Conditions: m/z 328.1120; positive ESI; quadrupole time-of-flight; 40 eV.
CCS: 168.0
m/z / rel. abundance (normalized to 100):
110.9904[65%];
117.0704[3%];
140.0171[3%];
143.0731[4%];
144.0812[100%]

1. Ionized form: [M+H]+
2. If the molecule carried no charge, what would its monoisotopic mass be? 327.1041
3. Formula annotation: C17H17N3O2S
4. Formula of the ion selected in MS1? C17H18N3O2S+
5. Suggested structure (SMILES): O=C(CNC(=O)c1cccs1)NCCc1c[nH]c2ccccc12
